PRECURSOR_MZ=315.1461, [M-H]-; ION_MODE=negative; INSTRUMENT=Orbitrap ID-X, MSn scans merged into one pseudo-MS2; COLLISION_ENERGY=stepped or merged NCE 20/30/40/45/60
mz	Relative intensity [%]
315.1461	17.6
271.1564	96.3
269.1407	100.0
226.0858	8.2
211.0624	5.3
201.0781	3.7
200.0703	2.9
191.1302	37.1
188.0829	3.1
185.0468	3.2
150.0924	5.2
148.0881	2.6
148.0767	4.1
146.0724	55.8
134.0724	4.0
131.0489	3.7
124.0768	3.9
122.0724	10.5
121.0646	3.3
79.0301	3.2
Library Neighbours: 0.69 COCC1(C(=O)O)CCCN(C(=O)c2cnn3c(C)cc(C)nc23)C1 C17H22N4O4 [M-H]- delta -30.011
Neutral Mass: 316.1535
Formula: C16H20N4O3
Precursor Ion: C16H19N4O3-
Fragments: 271.1564 C15H19N4O-, 269.1407 C15H17N4O-, 146.0724 C8H8N3-
Smiles: Cc1nn(C)c2ncc(C(=O)N3CCCC(CC(=O)O)C3)cc12
